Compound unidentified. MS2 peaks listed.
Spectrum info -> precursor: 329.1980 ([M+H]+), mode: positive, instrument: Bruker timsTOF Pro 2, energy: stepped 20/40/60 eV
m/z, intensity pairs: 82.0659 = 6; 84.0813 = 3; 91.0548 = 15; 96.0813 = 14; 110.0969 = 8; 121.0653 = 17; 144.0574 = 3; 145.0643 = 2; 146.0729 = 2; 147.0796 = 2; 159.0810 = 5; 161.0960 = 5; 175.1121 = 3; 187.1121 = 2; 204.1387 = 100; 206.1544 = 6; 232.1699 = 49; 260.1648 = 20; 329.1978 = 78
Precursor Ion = C18H25N4O2+
Fragments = 260.1648 C16H22NO2+; 232.1699 C15H22NO+; 206.1544 C13H20NO+; 204.1387 C13H18NO+; 121.0653 C8H9O+; 110.0969 C7H12N+; 96.0813 C6H10N+; 91.0548 C7H7+
Formula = C18H24N4O2
Rdbe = 9
Smiles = COc1ccccc1CC1CCN(C(=O)C(C)n2cncn2)CC1
Name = 1-{4-[(2-methoxyphenyl)methyl]piperidin-1-yl}-2-(1H-1,2,4-triazol-1-yl)propan-1-one
